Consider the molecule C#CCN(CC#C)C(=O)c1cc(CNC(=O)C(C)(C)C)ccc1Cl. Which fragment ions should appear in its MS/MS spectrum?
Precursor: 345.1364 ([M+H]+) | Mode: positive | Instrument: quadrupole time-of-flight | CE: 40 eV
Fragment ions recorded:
m/z|相対強度|帰属
125.016|23|C7H6Cl+
127.055|25|
128.063|66|
149.016|20|
153.011|51|C8H6ClO+
163.031|31|
168.022|16|C8H7ClNO+
177.011|43|C10H6ClO+
180.082|22|C13H10N+
206.038|15|C11H9ClNO+
208.076|20|C14H10NO+
252.079|100|C13H15ClNO2+
